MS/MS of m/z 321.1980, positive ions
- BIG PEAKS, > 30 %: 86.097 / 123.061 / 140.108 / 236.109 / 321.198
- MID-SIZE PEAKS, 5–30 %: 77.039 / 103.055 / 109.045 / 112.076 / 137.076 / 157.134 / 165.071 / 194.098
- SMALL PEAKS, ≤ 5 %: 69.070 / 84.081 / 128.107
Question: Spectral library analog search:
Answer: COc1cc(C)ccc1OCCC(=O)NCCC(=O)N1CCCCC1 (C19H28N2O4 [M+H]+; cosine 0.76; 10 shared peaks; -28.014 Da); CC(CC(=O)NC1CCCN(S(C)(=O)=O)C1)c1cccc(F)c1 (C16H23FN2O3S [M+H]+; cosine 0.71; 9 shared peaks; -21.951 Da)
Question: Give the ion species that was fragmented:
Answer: [M+H]+
Question: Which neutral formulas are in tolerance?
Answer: C18H25FN2O2 (+2.2 ppm), C21H24N2O (+5.8 ppm), C13H25F5N2O (+6.3 ppm), C11H22F2N8O (+7.1 ppm), C16H33O2PS (-9.9 ppm); 20 CHNOPSFCl formulas within 10 ppm
Question: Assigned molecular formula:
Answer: C18H25FN2O2
Question: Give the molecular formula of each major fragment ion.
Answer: 140.108 C8H14NO+; 123.061 C8H8F+; 86.097 C5H12N+
Question: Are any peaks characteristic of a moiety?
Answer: 109.045 = fluorobenzyl; 77.039 = phenyl
Question: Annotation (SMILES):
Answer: C1CCCN(C(=O)CCNC(=O)CC(C)c2ccccc2F)C1
Question: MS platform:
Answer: Bruker timsTOF Pro 2
Question: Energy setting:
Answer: stepped 20/40/60 eV
Question: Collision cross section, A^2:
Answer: 173.3
